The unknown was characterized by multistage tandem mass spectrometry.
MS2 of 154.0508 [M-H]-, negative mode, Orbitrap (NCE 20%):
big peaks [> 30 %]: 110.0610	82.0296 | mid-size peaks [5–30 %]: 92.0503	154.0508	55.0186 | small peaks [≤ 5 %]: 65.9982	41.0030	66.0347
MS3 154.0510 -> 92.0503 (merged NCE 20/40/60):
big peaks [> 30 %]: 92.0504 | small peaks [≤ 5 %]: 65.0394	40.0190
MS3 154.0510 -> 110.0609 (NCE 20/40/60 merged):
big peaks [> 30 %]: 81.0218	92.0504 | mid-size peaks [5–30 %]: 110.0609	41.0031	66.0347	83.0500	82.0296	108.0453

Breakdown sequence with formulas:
C7H8NO3- -(CH2O3)-> C6H6N-
C7H8NO3- -(CO2)-> C6H8NO-
1. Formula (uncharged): C7H9NO3
2. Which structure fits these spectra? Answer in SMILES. c1(CC)noc(C)c1C(=O)O
